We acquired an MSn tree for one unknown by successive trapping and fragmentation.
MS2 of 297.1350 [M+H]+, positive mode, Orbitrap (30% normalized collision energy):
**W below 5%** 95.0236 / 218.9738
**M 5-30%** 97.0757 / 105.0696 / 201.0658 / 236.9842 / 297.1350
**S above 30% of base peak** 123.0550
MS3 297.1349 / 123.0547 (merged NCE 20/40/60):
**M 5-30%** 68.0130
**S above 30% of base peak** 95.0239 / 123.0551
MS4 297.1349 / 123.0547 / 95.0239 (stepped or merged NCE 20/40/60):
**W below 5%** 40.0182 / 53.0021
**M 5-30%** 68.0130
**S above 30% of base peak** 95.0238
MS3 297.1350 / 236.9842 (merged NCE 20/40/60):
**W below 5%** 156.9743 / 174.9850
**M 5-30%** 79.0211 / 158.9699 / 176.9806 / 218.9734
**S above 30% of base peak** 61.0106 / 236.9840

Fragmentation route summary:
C16H17N4O2+, minus C10H10N2O gives C6H7N2O+, minus C2H4 gives C4H3N2O+
- Predicted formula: C16H16N4O2
- Compound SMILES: CCn1cc(C(=O)Nc2cc(-c3ncco3)ccc2C)cn1
